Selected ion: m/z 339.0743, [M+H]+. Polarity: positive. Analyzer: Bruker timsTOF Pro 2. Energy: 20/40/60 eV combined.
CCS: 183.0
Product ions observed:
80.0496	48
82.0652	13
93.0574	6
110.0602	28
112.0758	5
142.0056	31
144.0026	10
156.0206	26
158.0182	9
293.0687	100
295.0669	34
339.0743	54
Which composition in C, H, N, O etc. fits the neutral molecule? C15H15ClN2O5. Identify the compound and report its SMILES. N#CC1(C(=O)Nc2ccc(OCC(=O)O)c(Cl)c2)CCOCC1. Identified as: 2-[2-chloro-4-(4-cyanooxane-4-amido)phenoxy]acetic acid.
